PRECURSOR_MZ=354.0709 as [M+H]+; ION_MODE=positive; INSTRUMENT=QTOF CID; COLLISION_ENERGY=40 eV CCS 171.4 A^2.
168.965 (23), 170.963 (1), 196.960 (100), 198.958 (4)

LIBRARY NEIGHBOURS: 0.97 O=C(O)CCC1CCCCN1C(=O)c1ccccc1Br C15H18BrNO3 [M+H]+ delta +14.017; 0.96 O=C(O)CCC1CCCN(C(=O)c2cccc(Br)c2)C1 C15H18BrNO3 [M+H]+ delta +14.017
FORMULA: C16H20BrNO3
GROUPS: carboxylic acid, amide, benzene ring, piperidine, aryl bromide
SMILES: Cc1cc(Br)ccc1C(=O)N1CCCC(CCC(=O)O)C1
